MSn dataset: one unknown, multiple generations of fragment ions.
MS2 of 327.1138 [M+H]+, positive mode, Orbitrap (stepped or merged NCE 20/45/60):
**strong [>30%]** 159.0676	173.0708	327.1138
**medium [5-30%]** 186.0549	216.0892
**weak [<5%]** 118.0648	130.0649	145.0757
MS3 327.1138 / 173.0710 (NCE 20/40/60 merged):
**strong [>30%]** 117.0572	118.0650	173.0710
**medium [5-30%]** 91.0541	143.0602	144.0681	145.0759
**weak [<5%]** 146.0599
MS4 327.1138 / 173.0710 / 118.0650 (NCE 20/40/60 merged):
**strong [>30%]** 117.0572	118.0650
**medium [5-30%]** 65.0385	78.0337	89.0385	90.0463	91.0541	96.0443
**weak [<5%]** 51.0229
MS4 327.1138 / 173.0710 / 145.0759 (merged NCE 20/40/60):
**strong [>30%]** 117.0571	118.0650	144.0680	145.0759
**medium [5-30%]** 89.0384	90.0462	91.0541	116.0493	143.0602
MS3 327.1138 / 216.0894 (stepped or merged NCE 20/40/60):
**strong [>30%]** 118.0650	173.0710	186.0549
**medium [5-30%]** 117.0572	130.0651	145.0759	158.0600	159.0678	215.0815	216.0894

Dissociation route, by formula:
C18H16FN2O3+, minus C8H7FO2 gives C10H9N2O+, minus C2HNO gives C8H8N+
C18H16FN2O3+, minus C8H7FO2 gives C10H9N2O+, minus CO gives C9H9N2+
C18H16FN2O3+, minus C6H4FO gives C12H12N2O2+
formula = C18H15FN2O3
smiles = N(Cc1ccnc(-c2ccco2)c1)C(=O)COc1ccc(F)cc1
